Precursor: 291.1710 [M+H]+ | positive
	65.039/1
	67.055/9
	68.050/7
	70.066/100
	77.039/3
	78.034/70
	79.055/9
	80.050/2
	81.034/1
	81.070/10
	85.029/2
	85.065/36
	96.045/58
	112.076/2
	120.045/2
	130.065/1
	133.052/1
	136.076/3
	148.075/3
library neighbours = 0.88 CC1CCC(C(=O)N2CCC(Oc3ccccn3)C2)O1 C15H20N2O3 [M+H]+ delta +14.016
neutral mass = 290.1630
formula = C16H22N2O3
fragments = 96.045 C5H6NO+; 85.065 C5H9O+; 81.070 C6H9+; 79.055 C6H7+; 78.034 C5H4N+; 70.066 C4H8N+; 68.050 C4H6N+; 67.055 C5H7+
diagnostic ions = 70.066 = pyrrolinium (proline/pyrrolidine immonium)
groups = amide, pyridine, pyrrolidine
smiles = O=C(CC1CCCCO1)N1CCC(Oc2ccccn2)C1
instrument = Bruker timsTOF Pro 2
collision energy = 60 eV
